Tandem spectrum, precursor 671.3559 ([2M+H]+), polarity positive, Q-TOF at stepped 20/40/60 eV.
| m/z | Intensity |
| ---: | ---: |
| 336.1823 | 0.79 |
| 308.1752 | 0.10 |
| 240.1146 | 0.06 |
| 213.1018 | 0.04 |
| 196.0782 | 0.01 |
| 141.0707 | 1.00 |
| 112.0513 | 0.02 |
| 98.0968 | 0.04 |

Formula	C19H21N5O
Rdbe	12
Groups	amide, benzene ring
Smiles	O=C(Cn1cnnn1)N(Cc1cccc2ccccc12)C1CCCC1
